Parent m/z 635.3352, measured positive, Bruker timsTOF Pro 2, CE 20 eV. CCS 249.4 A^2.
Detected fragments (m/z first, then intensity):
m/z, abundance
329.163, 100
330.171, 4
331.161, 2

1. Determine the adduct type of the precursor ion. [2M+Na]+
2. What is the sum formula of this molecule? C20H22N2O
3. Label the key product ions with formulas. 329.163 C20H22N2NaO+
